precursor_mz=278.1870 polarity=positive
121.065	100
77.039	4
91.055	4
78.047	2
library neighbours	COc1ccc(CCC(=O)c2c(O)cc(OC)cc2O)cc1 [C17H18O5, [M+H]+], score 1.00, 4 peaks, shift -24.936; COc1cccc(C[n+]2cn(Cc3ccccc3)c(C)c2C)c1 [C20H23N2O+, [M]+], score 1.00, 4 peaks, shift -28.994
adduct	[M+H]+
formula	C15H23N3O2
fragments	121.065 C8H9O+, 91.055 C7H7+, 77.039 C6H5+
smiles	COc1ccc(CN2CCCN(CC(N)=O)CC2)cc1
instrument	Bruker timsTOF Pro 2
collision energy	40 eV
ccs	164.5
